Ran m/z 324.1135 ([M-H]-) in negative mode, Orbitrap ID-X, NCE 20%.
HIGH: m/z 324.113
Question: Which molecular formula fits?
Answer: C13H19N5O3S
